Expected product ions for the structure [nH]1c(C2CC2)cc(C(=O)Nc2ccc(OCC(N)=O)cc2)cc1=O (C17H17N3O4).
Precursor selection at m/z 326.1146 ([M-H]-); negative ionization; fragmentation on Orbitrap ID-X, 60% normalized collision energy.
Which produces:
41.9981 : 4 <CNO->
78.0344 : 6 <C5H4N->
106.0295 : 8 <C6H4NO->
107.0372 : 3 <C6H5NO->
133.0530 : 4 <C8H7NO->
134.0243 : 100 <C7H4NO2->
134.0607 : 8 <C8H8NO->
184.0153 : 3
